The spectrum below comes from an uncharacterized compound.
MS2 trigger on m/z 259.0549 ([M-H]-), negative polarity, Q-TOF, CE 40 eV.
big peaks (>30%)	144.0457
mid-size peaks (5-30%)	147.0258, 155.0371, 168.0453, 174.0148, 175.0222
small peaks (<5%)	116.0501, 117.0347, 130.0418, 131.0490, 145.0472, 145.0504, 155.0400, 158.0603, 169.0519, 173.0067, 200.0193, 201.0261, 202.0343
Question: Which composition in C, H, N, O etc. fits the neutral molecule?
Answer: C13H12N2O2S
Question: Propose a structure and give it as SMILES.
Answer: CNC(=O)c1cnc(C=Cc2cccc(O)c2)s1
Question: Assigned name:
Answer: 2-[2-(3-hydroxyphenyl)ethenyl]-N-methyl-1,3-thiazole-5-carboxamide
